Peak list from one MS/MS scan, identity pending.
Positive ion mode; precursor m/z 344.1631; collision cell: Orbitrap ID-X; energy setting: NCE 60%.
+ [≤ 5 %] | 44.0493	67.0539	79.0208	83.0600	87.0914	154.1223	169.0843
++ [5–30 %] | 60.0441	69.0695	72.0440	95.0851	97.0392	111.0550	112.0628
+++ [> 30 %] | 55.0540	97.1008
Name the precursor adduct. [M+H]+. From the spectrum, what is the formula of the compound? C15H25N3O4S. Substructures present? amide. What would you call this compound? N-(cyclohexylmethyl)-5-(2-methanesulfonylpropan-2-yl)-N-methyl-1,3,4-oxadiazole-2-carboxamide. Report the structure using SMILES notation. CN(CC1CCCCC1)C(=O)c1nnc(C(C)(C)S(C)(=O)=O)o1.
